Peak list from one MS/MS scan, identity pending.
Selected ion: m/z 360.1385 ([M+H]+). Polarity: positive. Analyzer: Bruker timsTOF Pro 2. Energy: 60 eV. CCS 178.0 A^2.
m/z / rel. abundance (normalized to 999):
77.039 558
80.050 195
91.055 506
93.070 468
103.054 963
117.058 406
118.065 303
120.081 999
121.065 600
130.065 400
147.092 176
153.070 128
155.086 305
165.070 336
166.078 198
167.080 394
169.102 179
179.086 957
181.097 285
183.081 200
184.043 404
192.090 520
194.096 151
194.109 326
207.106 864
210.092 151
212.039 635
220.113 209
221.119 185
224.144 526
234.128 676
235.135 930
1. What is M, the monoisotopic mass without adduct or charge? 359.1304
2. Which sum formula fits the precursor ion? C18H22N3O3S+
3. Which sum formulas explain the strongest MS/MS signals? 212.039 C9H10NO3S+; 120.081 C8H10N+; 103.054 C8H7+
4. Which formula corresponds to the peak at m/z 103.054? C8H7+
5. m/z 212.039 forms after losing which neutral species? C9H12N2
6. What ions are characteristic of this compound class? 77.039 = phenyl
7. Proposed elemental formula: C18H21N3O3S
8. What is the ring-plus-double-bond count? 10
9. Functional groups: amide, sulfonamide, benzene ring, pyridine, pyrrolidine
10. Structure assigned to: 3,4-dimethyl-5-[2-(pyridin-3-yl)pyrrolidine-1-carbonyl]benzene-1-sulfonamide
11. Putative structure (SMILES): Cc1cc(S(N)(=O)=O)cc(C(=O)N2CCCC2c2cccnc2)c1C
